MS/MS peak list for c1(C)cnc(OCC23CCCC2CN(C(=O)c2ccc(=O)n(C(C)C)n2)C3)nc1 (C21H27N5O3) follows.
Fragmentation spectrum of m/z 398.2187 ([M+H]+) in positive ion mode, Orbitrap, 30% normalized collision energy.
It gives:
288.171 100 C16H22N3O2+
111.055 80 C5H7N2O+
246.123 44 C13H16N3O2+
183.076 39
165.065 38 C8H9N2O2+
107.085 27 C8H11+
182.092 9 C8H12N3O2+
194.092 8 C9H12N3O2+
